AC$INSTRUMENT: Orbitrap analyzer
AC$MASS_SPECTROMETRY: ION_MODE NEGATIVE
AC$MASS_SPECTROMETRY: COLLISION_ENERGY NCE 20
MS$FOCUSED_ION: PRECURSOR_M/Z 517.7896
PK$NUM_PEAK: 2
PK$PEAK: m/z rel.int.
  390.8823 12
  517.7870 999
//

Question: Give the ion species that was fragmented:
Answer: [M-H]-
Question: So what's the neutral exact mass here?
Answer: 518.7967
Question: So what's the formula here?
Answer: C15H8Br2INO2
Question: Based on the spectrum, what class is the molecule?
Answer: Indolines
Question: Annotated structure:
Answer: C1(=O)Nc2ccc(I)cc2C1=Cc1cc(Br)c(O)c(Br)c1
